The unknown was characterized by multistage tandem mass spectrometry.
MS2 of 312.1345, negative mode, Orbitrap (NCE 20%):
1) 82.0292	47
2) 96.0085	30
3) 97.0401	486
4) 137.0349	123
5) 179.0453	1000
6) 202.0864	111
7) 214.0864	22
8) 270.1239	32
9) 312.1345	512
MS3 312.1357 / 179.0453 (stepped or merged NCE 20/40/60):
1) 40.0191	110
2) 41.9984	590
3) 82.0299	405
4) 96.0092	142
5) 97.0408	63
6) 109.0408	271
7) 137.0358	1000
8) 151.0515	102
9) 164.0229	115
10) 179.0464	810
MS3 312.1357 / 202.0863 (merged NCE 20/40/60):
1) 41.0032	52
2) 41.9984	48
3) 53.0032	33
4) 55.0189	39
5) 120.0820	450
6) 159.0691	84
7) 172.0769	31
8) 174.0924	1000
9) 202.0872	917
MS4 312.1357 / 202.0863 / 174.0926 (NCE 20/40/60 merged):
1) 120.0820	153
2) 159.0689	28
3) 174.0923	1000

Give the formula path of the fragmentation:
C17H18N3O3-, minus C9H11N gives C8H7N2O3-
C17H18N3O3-, minus C5H6N2O gives C12H12NO2-, minus CO gives C11H12NO-
1. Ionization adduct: [M-H]-
2. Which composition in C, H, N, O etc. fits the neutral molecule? C17H19N3O3
3. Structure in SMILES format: CCc1ccc(N2CC(C(=O)Nc3cc(C)on3)CC2=O)cc1
